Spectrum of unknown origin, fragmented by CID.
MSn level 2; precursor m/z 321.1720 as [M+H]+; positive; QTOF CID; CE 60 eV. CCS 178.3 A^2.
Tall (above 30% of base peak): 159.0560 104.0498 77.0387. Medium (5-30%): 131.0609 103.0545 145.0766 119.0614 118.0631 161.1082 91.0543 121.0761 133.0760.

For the [M+H]+ case the neutral comes to 321.1720 - 1.0073 = 320.1647 Da.
Mass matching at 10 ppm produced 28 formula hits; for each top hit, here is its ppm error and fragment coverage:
C16H21FN4O2 -0.4 ppm, 98%
C17H25N2O2P -2.0 ppm, 98%
C19H20N4O +3.2 ppm, 98%
Tied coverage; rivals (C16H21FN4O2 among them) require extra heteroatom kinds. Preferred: C19H20N4O, +3.2 ppm, RDBE 12.
Assign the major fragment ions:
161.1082 C10H13N2+, loss of C9H8N2O
159.0560 C9H7N2O+, loss of C10H14N2
145.0766 C9H9N2+, loss of C10H12N2O
131.0609 C8H7N2+, loss of C11H14N2O
121.0761 C7H9N2+, loss of C12H12N2O
119.0614 C7H7N2+, loss of C12H14N2O
104.0498 C7H6N+, loss of C12H15N3O
103.0545 C8H7+, loss of C11H14N4O
77.0387 C6H5+, loss of C13H16N4O; phenyl
Pieces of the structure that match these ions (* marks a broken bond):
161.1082 *Nc1ccccc1N1CCCC1
159.0560 *C(=O)c1n[nH]c2ccc(C)cc12
131.0609 *c1n[nH]c2ccc(C)cc12
77.0387 *c1ccccc1*
Which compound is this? 5-methyl-N-[2-(pyrrolidin-1-yl)phenyl]-1H-indazole-3-carboxamide, C19H20N4O, SMILES Cc1ccc2[nH]nc(C(=O)Nc3ccccc3N3CCCC3)c2c1.
